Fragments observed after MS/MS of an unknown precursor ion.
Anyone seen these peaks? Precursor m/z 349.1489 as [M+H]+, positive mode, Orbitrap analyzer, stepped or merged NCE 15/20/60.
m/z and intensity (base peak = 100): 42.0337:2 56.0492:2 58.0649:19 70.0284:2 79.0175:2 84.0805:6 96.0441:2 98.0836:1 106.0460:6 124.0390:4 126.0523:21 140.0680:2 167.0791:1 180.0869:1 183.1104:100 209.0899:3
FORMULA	C14H19F3N4O3
SMILES	CC1CN(C(=O)NCc2ccc(C(N)=O)o2)CCN1CC(F)(F)F
